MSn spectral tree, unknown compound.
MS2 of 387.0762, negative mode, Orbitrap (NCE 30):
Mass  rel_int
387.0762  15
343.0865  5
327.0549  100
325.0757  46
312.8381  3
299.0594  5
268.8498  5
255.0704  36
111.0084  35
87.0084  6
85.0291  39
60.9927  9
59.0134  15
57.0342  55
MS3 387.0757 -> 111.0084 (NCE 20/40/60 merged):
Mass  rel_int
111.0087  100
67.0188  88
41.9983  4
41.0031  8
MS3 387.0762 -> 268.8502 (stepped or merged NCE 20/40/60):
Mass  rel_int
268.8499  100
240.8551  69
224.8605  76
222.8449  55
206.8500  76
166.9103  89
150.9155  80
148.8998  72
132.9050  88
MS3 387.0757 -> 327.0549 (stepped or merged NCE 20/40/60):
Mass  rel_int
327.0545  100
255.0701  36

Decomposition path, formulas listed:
C18H21Cl2O5- -(C13H18Cl2O2)-> C5H3O3-
C18H21Cl2O5- -(C2H4O2)-> C16H17Cl2O3-
ADDUCT: [M-H]-
FORMULA: C18H22Cl2O5
SMILES: O=C(O)CC1(O)CC(CCCCCCc2ccc(Cl)cc2Cl)OC1=O
